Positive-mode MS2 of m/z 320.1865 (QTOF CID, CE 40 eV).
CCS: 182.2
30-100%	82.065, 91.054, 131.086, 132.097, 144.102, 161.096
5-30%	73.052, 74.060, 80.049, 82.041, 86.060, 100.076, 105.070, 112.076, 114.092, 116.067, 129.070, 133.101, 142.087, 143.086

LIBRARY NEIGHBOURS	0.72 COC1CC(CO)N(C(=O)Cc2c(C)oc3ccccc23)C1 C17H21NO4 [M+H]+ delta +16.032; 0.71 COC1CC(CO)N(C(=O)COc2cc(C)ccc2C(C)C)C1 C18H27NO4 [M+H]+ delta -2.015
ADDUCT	[M+H]+
FORMULA	C18H25NO4
FRAGMENTS	161.096 C11H13O+, 144.102 C7H14NO2+, 131.086 C10H11+
SMILES	COC1CC(CO)N(C(=O)COc2ccc3c(c2)CCCC3)C1
